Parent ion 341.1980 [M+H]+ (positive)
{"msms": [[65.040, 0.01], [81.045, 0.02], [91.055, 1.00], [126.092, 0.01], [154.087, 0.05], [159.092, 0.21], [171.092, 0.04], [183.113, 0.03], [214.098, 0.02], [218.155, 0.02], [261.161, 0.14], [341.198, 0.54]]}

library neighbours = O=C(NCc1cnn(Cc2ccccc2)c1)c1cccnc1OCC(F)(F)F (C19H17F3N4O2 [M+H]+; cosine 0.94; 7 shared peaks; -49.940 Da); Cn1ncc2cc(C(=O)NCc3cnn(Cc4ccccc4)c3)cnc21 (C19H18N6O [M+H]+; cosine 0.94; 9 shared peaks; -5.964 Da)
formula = C19H24N4O2
diagnostic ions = 91.055 = benzyl/tropylium
smiles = O=C(NCc1cnn(Cc2ccccc2)c1)N1CC2(CCOCC2)C1
instrument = Bruker timsTOF Pro 2
collision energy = stepped 20/40/60 eV
ccs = 193.8
